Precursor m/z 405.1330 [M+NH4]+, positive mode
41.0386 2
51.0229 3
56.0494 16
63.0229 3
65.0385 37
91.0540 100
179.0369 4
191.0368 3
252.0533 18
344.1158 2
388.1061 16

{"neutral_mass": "387.0986", "candidate_formulas": "C13H21F3N3O3PS (-0.4 ppm), C19H18ClN3O4 (+1.5 ppm), C10H22F4N3O4PS (-3.4 ppm), C13H20ClF2N3O6 (-4.4 ppm); 72 CHNOPSFCl formulas within 5 ppm", "formula": "C19H18ClN3O4", "fragments": "388.1061 C19H19ClN3O4+; 252.0533 C11H11ClN3O2+; 91.0540 C7H7+; 65.0385 C5H5+; 56.0494 C3H6N+", "diagnostic_ions": "91.0540 = benzyl/tropylium", "smiles": "O=C1Nc2nc(Cl)ccc2C2(CCN(C(=O)OCc3ccccc3)CC2)O1", "instrument": "Orbitrap ID-X, MSn scans merged into one pseudo-MS2", "collision_energy": "NCE 15/20/40/60 merged"}
